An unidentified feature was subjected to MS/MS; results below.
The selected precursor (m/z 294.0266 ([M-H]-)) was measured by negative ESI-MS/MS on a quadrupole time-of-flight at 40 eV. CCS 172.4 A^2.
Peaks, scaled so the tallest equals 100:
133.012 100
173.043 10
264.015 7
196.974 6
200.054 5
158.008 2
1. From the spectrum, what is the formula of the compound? C13H13NO3S2
2. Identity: N-[(1R,5S,6R)-3-oxabicyclo[3.1.0]hexan-6-yl]-1-benzothiophene-3-sulfonamide
3. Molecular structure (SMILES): O=S(=O)(NC1C2COCC21)c1csc2ccccc12
